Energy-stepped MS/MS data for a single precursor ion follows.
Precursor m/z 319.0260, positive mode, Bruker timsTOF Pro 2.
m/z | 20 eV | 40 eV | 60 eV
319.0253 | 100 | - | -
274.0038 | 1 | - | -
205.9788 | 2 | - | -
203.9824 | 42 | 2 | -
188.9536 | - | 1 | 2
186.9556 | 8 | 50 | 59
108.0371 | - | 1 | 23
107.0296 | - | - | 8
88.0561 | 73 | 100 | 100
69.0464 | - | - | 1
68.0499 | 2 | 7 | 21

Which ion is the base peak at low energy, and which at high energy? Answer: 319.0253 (C12H14BrF2N2O+) and 88.0561 (C4H7FN+), respectively.
Which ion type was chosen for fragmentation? [M+H]+. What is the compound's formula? C12H13BrF2N2O. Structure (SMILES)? C1C(F)CNC1C(=O)NCc1cc(F)ccc1Br.
